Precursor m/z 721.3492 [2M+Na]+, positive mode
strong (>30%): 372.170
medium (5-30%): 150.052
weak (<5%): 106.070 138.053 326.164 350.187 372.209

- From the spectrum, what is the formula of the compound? C18H24FN3O3
- Parent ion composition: C36H48F2N6NaO6+
- Which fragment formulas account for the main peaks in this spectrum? 372.170 C18H24FN3NaO3+; 150.052 C6H9NNaO2+
- Proposed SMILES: O=C(O)C1CCCN1CCC(=O)N1CCN(c2ccc(F)cc2)CC1
- Instrument: Bruker timsTOF Pro 2
- CE: stepped 20/40/60 eV
- Collision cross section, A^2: 258.8
